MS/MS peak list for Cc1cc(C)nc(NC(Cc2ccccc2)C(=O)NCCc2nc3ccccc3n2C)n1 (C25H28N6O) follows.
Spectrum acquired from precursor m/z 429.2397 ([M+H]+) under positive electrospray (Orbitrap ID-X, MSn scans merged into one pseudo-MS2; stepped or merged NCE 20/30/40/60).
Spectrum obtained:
tall (30-100%)	226.1339
medium (5-30%)	103.0542,147.0916,159.0917,176.1184,181.0761,197.1073,254.1288
